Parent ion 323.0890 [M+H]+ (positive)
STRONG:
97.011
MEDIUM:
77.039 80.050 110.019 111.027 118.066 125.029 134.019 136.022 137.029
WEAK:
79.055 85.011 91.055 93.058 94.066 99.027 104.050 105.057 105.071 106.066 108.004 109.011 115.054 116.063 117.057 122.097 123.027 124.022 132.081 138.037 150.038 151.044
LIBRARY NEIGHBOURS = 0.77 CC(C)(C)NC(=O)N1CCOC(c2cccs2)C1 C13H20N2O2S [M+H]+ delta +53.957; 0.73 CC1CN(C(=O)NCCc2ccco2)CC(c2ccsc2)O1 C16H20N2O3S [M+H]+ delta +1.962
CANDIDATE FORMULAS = C15H18N2O2S2 (+2.3 ppm), C20H15FOS (-3.2 ppm), C16H19O3PS (+7.7 ppm), C12H19F5S2 (-9.7 ppm); 85 CHNOPSFCl formulas within 10 ppm
FORMULA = C15H18N2O2S2
FRAGMENTS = 136.022 C7H6NS+; 134.019 C8H6S+; 111.027 C6H7S+; 110.019 C6H6S+; 97.011 C5H5S+
SMILES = CC1CN(C(=O)NCc2ccsc2)CC(c2ccsc2)O1
INSTRUMENT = Bruker timsTOF Pro 2
COLLISION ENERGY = 60 eV
CCS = 176.8
